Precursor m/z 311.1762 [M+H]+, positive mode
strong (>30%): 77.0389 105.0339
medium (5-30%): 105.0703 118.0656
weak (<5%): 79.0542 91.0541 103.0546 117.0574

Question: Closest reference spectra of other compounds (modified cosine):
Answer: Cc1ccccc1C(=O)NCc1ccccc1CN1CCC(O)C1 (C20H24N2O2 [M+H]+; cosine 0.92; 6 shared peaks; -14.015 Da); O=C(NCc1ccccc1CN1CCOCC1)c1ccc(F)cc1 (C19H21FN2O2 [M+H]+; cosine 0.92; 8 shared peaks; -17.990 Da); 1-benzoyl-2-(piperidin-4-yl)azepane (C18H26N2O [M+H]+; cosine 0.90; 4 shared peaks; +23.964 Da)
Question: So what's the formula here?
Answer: C19H22N2O2
Question: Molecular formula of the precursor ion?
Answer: C19H23N2O2+
Question: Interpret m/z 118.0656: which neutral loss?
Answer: C11H15NO2
Question: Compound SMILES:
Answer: O=C(NCc1ccccc1CN1CCOCC1)c1ccccc1
Question: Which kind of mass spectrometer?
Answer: Bruker timsTOF Pro 2
Question: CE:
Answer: 60 eV
Question: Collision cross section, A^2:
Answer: 173.1
